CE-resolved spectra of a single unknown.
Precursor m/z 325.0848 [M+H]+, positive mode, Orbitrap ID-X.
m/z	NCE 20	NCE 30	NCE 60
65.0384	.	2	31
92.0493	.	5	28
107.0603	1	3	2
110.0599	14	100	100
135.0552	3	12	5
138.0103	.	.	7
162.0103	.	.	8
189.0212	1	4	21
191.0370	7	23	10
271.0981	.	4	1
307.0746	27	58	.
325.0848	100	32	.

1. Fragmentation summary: 307.0746 C17H12ClN4+; 191.0370 C10H8ClN2+; 189.0212 C10H6ClN2+; 135.0552 C7H7N2O+; 92.0493 C6H6N+
2. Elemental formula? C17H13ClN4O
3. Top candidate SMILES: O=C(NCc1ccccn1)c1ccnc(-c2ccc(Cl)cc2)n1
